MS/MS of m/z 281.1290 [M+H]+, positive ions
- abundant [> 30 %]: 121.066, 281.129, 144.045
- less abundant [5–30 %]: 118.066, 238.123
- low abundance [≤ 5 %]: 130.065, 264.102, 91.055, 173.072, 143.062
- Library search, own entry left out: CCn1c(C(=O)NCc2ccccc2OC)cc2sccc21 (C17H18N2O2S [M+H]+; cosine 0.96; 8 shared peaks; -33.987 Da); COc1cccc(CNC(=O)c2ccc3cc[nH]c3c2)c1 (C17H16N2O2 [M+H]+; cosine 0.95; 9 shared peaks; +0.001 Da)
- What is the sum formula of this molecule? C17H16N2O2
- Substructure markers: 130.065 = indolylmethyl (quinolinium), 91.055 = benzyl/tropylium
- Suggested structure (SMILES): COc1cccc(CNC(=O)c2c[nH]c3ccccc23)c1
- Name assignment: N-[(3-methoxyphenyl)methyl]-1H-indole-3-carboxamide
- Which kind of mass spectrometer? Bruker timsTOF Pro 2
- Collision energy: 20 eV
- Collision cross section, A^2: 167.8
